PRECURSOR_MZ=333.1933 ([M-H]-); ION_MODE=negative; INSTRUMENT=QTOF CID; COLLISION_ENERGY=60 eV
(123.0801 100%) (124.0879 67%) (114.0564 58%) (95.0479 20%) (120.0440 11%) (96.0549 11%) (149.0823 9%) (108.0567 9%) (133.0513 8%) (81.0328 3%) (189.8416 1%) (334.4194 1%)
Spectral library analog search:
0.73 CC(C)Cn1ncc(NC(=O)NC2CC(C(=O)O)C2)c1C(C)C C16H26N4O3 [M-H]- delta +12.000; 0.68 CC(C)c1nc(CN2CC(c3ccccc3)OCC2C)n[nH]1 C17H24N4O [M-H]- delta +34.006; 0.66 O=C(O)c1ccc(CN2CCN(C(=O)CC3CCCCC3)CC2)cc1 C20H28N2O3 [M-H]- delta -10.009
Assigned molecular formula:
C17H26N4O3
Annotate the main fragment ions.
149.0823 C7H9N4-, 124.0879 C6H10N3-, 114.0564 C5H8NO2-
Structural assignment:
CCCc1c(NC(=O)NC2CC(C(=O)O)C2)cnn1C1CCCC1
Name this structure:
(1r,3r)-3-{[(1-cyclopentyl-5-propyl-1H-pyrazol-4-yl)carbamoyl]amino}cyclobutane-1-carboxylic acid
